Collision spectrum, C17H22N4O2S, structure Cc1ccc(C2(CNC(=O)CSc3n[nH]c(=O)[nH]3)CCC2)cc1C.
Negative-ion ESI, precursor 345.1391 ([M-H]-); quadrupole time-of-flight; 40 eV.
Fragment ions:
• 112.982 22 = C3HN2OS-
• 114.985 100
• 115.993 74 = C2H2N3OS-
• 127.992 10 = C3H2N3OS-
• 130.008 22 = C3H4N3OS-
• 155.988 28 = C4H2N3O2S-
• 243.126 12
• 271.157 20
CCS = 181.6
